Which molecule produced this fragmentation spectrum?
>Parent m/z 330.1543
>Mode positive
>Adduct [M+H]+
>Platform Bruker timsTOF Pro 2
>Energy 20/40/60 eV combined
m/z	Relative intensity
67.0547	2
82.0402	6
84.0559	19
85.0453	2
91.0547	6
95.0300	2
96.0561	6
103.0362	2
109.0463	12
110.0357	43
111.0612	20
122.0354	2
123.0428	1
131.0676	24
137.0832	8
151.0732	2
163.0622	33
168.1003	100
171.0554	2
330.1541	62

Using [M+H]+, the arithmetic 330.1543 - 1.0073 gives 329.1470 Da for M.
Mass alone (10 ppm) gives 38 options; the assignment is C14H18F3N5O, error +2.1 ppm, RDBE 7.
Key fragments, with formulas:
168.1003 C7H13F3N+, loss of C7H6N4O
163.0622 C7H7N4O+, loss of C7H12F3N
131.0676 C7H9F2+, loss of C7H10FN5O
110.0357 C4H4N3O+, loss of C10H15F3N2
96.0561 C4H6N3+, loss of C10H13F3N2O
84.0559 C3H6N3+, loss of C11H13F3N2O
82.0402 C3H4N3+, loss of C11H15F3N2O
Substructure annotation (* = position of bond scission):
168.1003 *NC(C1CCCC1)C(F)(F)F
163.0622 *C(=O)Nc1ccn(CCC#N)n1
110.0357 *C(=O)Nc1ccn(*)n1
96.0561 *Cn1ccc(N*)n1
Taken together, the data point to N#CCCn1ccc(NC(=O)NC(C2CCCC2)C(F)(F)F)n1 (C14H18F3N5O).
